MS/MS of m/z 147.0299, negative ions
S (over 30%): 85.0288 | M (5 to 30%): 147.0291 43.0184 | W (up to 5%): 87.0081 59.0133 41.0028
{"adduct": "[M-H]-", "formula": "C5H8O5", "precursor_ion": "C5H7O5-", "class": "Organic acids and derivatives > Hydroxy acids and derivatives", "np_class": "Fatty acids / Fatty Acids and Conjugates / Dicarboxylic acids", "name": "3-HYDROXYGLUTARIC ACID", "smiles": "O=C(O)CC(O)CC(=O)O", "reported_from": "Homo sapiens", "instrument": "Orbitrap ID-X", "collision_energy": "stepped or merged NCE 15/20/60"}
